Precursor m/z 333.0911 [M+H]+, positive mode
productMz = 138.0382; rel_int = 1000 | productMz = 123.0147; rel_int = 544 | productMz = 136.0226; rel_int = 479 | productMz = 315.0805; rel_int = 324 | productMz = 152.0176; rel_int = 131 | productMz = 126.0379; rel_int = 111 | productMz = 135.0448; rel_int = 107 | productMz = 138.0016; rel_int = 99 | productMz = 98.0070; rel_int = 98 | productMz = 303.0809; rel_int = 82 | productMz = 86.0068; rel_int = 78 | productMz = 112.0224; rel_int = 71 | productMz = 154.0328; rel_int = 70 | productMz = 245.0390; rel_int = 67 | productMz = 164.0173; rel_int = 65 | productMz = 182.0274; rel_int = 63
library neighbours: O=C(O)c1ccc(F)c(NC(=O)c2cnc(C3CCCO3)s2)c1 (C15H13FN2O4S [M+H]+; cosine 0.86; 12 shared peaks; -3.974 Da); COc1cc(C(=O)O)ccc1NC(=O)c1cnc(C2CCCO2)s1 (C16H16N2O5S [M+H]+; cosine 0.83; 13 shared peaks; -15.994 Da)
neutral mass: 332.0831
formula: C16H16N2O4S
fragments: 315.0805 C16H15N2O3S+, 152.0176 C7H6NOS+, 138.0382 C7H8NS+, 138.0016 C6H4NOS+, 136.0226 C7H6NS+, 135.0448 C8H7O2+, 126.0379 C6H8NS+, 123.0147 C6H5NS+
rdbe: 10
smiles: C1CCC(c2ncc(C(=O)Nc3ccc(C(=O)O)c(C)c3)s2)O1
instrument: Bruker timsTOF Pro 2
collision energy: 40 eV
ccs: 181.4
